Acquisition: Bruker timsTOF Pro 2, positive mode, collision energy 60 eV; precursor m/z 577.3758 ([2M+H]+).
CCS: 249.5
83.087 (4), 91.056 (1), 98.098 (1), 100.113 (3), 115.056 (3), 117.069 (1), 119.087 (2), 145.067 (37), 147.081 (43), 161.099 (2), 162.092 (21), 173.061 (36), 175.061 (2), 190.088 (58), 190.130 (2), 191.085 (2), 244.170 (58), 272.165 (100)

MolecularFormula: C17H24N2O2. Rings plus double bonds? 7. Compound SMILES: COc1cccc2c1CCC2(N)C(=O)NC1CC(C)(C)C1. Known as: 1-amino-N-(3,3-dimethylcyclobutyl)-4-methoxy-2,3-dihydro-1H-indene-1-carboxamide.
